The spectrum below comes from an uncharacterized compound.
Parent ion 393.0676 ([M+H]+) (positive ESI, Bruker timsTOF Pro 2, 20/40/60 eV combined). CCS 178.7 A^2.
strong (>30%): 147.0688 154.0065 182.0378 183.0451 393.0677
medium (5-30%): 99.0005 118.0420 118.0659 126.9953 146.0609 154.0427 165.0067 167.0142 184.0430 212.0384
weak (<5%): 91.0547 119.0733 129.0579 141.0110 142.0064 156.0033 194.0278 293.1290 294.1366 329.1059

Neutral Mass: 392.0598
Precursor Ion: C18H18ClN2O4S+
Fragments: 182.0378 C9H9ClNO+; 154.0065 C7H5ClNO+; 146.0609 C9H8NO+
Diagnostic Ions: 91.0547 = benzyl/tropylium
Formula: C18H17ClN2O4S
Rdbe: 11
Groups: lactam, aniline nitrogen, sulfonamide, benzene ring, aryl chloride
Smiles: CC1CN(S(=O)(=O)c2ccc3c(c2)C(=O)NCC3)c2cccc(Cl)c2O1
